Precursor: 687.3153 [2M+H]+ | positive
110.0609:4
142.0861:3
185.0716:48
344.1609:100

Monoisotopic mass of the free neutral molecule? 343.1532. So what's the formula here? C18H21N3O4. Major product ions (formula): 344.1609 C18H22N3O4+, 185.0716 C11H9N2O+, 142.0861 C7H12NO2+, 110.0609 C6H8NO+. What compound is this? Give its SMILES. COCC1(C(=O)O)CCN(C(=O)c2ccc3nc(C)c(C)nc3c2)C1. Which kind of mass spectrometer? Bruker timsTOF Pro 2. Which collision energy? 20/40/60 eV combined. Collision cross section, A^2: 259.4.
